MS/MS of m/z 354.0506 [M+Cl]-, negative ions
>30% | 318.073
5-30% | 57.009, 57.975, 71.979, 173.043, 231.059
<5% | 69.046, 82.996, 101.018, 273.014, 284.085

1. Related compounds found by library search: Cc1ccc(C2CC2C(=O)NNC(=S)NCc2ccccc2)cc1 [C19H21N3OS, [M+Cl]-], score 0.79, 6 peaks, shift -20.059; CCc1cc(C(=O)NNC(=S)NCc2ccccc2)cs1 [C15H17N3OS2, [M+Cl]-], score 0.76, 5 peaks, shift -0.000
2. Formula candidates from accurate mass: C15H17N3OS2 (-0.3 ppm), C14H19ClFNO2S (+0.9 ppm), C15H9N7O2 (-1.8 ppm); 32 CHNOPSFCl formulas within 5 ppm
3. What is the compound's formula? C15H17N3OS2
4. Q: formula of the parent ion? C15H17ClN3OS2-
5. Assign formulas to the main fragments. 318.073 C15H16N3OS2-; 231.059 C12H11N2OS-; 71.979 CN2S-; 57.975 CNS-; 57.009 CHN2O-
6. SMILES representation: N(NC(=O)c1csc(C)c1-c1ccccc1)C(=S)NCC
7. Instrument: Orbitrap ID-X
8. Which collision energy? stepped or merged NCE 15/20/60
